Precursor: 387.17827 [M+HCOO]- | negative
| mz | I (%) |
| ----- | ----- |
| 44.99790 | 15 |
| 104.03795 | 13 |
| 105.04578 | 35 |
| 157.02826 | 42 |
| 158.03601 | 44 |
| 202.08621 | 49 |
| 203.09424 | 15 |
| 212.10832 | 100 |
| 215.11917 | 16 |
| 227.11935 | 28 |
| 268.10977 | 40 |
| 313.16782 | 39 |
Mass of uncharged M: 342.1804. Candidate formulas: C17H22N6O2 (-1.0 ppm), C15H31ClO6 (-2.5 ppm), C16H26N2O6 (+2.9 ppm), C19H31ClOS (+4.8 ppm); 23 CHNOPSFCl formulas within 5 ppm. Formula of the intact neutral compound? C17H22N6O2. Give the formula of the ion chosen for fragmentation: C18H23N6O4-. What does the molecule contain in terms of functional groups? amide, benzene ring. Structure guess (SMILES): CN(C)C(=O)c1nnn(-c2ccc(NC(=O)CC3CCCC3)cc2)n1. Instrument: Orbitrap ID-X. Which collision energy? 60% (normalized).
